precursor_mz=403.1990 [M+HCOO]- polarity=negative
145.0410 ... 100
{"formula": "C19H26N4O3", "rdbe": "9", "name": "N-[(tert-butylcarbamoyl)methyl]-N-ethyl-3-(4-oxo-1,4-dihydrocinnolin-1-yl)propanamide", "smiles": "c1cccc2c1c(=O)cnn2CCC(=O)N(CC)CC(=O)NC(C)(C)C", "instrument": "Bruker timsTOF Pro 2", "collision_energy": "40 eV", "ccs": "196.2"}
